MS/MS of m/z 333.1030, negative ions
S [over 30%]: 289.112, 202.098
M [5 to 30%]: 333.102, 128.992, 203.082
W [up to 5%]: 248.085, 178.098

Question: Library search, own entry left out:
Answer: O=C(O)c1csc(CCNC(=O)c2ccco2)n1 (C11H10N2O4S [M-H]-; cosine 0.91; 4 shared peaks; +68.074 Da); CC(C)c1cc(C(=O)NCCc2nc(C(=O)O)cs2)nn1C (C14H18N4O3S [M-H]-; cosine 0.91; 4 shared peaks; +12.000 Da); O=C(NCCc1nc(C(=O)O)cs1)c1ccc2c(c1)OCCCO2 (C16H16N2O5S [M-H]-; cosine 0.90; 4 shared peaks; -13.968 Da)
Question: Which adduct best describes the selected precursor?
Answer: [M-H]-
Question: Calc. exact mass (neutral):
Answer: 334.1100
Question: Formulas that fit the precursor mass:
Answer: C15H18N4O3S (+0.9 ppm), C14H22O7S (+4.9 ppm), C13H20F5O2P (-5.5 ppm); 77 CHNOPSFCl formulas within 10 ppm
Question: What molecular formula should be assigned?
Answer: C15H18N4O3S
Question: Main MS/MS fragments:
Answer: 289.112 C14H17N4OS-
Question: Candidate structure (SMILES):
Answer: O=C(O)c1csc(CCNC(=O)c2ccn(C3CCCC3)n2)n1
Question: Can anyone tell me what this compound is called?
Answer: 2-{2-[(1-cyclopentyl-1H-pyrazol-3-yl)formamido]ethyl}-1,3-thiazole-4-carboxylic acid
Question: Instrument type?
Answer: Bruker timsTOF Pro 2
Question: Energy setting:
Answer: 20 eV
Question: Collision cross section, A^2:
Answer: 202.1
